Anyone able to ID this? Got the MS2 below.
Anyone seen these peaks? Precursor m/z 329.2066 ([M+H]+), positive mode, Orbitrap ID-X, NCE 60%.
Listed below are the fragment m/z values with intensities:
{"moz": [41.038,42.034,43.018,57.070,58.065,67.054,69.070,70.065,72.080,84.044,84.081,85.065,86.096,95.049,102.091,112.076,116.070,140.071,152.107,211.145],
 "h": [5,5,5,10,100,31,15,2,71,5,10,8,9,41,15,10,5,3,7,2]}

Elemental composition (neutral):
C16H28N2O5
Propose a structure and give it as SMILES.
CCCC(NC(=O)OC(C)(C)C)C(OC(C)=O)C(=O)NC1CC1
